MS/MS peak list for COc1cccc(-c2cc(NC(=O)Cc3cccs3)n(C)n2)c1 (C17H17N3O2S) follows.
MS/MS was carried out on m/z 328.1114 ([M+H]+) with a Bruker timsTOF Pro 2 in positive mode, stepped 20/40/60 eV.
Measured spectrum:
328.112 / 1000 "C17H18N3O2S+" | 230.093 / 988 "C12H12N3O2+" | 215.069 / 264 "C11H9N3O2+" | 205.112 / 64 | 204.114 / 359 "C11H14N3O+" | 189.090 / 193 | 187.076 / 185 | 186.067 / 32 "C10H8N3O+" | 175.051 / 29 | 172.055 / 68 |
162.091 / 36 | 161.094 / 185 | 160.081 / 54 | 159.072 / 27 | 158.062 / 27 | 97.011 / 198 "C5H5S+" | 83.024 / 96
CCS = 182.6
